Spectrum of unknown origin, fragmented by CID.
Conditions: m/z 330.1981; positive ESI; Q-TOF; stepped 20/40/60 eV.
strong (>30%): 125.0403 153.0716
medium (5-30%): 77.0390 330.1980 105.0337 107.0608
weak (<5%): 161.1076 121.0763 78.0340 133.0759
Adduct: [M+H]+
Neutral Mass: 329.1903
Precursor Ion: C19H25FN3O+
Fragments: 153.0716 C9H10FO+, 125.0403 C7H6FO+, 107.0608 C6H7N2+, 105.0337 C7H5O+, 77.0390 C6H5+
Formula: C19H24FN3O
Groups: secondary amine, aniline nitrogen, benzene ring, pyridine, piperidine, aryl fluoride
Name: N-[(4-ethoxy-3-fluorophenyl)methyl]-1-(pyridin-2-yl)piperidin-4-amine
Smiles: CCOc1ccc(CNC2CCN(c3ccccn3)CC2)cc1F
